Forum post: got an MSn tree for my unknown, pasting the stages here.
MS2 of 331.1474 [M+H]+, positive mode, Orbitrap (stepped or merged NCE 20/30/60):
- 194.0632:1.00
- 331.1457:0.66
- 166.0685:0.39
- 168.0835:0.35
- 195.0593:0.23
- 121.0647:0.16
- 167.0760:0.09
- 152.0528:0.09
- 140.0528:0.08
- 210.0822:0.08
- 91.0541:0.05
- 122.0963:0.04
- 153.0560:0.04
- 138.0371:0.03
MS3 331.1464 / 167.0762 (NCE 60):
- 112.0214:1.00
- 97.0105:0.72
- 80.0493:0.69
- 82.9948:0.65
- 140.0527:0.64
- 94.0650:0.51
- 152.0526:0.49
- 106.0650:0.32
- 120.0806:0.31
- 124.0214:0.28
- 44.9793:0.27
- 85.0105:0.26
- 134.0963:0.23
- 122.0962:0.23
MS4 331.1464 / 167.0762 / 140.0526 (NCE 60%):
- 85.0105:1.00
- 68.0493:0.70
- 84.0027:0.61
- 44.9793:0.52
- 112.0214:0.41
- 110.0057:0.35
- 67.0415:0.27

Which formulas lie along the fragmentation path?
C18H23N2O2S+, minus C9H10NO2 gives C9H13NS+, minus C2H3 gives C7H10NS+
{"formula": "C18H22N2O2S", "smiles": "CCN1CCCc2cc(C(=O)NCc3cccc(OC)c3)sc21", "name": "7-ETHYL-N-[(3-METHOXYPHENYL)METHYL]-4H,5H,6H,7H-THIENO[2,3-B]PYRIDINE-2-CARBOXAMIDE"}
